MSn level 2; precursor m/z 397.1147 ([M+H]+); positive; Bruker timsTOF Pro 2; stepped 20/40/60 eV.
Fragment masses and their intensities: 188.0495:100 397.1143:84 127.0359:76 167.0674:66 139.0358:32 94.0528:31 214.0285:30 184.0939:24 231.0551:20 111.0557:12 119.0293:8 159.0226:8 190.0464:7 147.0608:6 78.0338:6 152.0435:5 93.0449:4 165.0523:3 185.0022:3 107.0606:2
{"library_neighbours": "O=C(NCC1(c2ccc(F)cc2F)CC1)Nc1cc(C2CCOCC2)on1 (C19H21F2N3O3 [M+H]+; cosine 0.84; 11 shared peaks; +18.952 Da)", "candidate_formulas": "C17H18F2N4O3S (+1.7 ppm), C11H21Cl2F3N6O2 (+4.8 ppm), C17H15F3N4O4 (+7.3 ppm); 189 CHNOPSFCl formulas within 10 ppm", "formula": "C17H18F2N4O3S", "smiles": "CNS(=O)(=O)c1ccc(NC(=O)NCC2(c3ccc(F)cc3F)CC2)nc1"}
